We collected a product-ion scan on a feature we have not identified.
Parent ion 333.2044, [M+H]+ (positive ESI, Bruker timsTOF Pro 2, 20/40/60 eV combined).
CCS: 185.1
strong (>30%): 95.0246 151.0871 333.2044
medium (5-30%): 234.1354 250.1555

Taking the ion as [M+H]+, the neutral mass is 333.2044 - 1.0073 = 332.1971 Da.
Even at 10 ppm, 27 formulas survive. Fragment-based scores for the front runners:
C14H29N4O3P -1.8 ppm, 96%
C16H24N6O2 +3.2 ppm, 100%
C11H25ClN10 +5.7 ppm, 100%
Tied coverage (C16H24N6O2 / C11H25ClN10). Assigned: C16H24N6O2 | +3.2 ppm | RDBE 8
Identify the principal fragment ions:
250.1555 C13H20N3O2+, loss of C3H5N3
151.0871 C8H11N2O+, loss of C8H14N4O
95.0246 C4H3N2O+, loss of C12H22N4O
Interpreted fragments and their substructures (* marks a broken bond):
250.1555 *C1CC(OC)CN1C(=O)c1cnn(CC(C)C)c1
151.0871 *C(=O)c1cnn(CC(C)C)c1
95.0246 *C(=O)c1cnn(*)c1
Final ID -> COC1CC(c2nncn2C)N(C(=O)c2cnn(CC(C)C)c2)C1 | C16H24N6O2
